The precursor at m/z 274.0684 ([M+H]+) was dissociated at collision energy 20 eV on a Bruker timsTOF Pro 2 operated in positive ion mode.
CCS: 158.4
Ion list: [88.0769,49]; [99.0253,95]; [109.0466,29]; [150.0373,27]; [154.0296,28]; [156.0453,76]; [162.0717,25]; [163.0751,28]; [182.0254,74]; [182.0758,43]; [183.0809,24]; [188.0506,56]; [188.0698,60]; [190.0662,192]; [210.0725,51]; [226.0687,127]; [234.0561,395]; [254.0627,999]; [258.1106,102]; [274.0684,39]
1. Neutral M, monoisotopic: 273.0613
2. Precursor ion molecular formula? C12H11F3NO3+
3. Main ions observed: 254.0627 C12H10F2NO3+; 234.0561 C12H9FNO3+; 190.0662 C11H9FNO+; 182.0254 C8H5FNO3+; 156.0453 C7H7FNO2+
4. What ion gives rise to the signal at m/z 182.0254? C8H5FNO3+
5. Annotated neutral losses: FH (hydrogen fluoride) to 254.0627
6. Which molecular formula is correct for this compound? C12H10F3NO3
7. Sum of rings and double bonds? 7
8. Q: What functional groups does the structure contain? carboxylic acid, amide, benzene ring, aryl fluoride
9. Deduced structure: O=C(O)c1ccc(NC(=O)C2CC(F)(F)C2)c(F)c1
10. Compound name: 4-(3,3-difluorocyclobutaneamido)-3-fluorobenzoic acid
